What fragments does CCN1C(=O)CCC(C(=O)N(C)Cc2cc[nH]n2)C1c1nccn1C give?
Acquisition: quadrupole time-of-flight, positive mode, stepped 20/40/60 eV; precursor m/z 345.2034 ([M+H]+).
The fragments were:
81.0452:130[C4H5N2+] 121.0766:89[C7H9N2+] 133.0767:268[C8H9N2+] 135.0925:134[C8H11N2+] 138.1033:179[C7H12N3+] 152.0715:425[C8H10NO2+] 161.0722:218[C9H9N2O+] 163.0882:169[C9H11N2O+] 189.0669:277[C10H9N2O2+] 234.1247:999[C12H16N3O2+] 300.1469:255[C15H18N5O2+] 345.2041:857[C17H25N6O2+]
CCS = 177.8
